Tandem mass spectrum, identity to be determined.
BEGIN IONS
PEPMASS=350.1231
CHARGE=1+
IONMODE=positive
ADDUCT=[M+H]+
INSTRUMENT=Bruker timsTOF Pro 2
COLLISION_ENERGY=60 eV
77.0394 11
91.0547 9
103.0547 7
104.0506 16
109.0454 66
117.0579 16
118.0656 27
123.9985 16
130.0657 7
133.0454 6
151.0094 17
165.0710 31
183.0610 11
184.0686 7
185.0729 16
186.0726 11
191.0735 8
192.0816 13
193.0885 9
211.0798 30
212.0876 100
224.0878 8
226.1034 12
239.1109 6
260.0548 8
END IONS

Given [M+H]+, one obtains M = 350.1231 - 1.0073 = 349.1158 Da.
Of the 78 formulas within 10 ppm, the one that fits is C18H20FNO3S (+3.0 ppm, RDBE 9).
Assigned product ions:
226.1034 C15H13FN+, loss of C3H8O3S
224.0878 C15H11FN+, loss of C3H10O3S
212.0876 C14H11FN+, loss of C4H10O3S
165.0710 C10H10FO+, loss of C8H11NO2S
118.0656 C8H8N+, loss of C10H13FO3S
109.0454 C7H6F+, loss of C11H15NO3S; fluorobenzyl
91.0547 C7H7+, loss of C11H14FNO3S; benzyl/tropylium
Thus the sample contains 4-[4-(ethanesulfonyl)phenyl]-2-(2-fluorophenyl)morpholine (C18H20FNO3S), drawn as CCS(=O)(=O)c1ccc(N2CCOC(c3ccccc3F)C2)cc1.
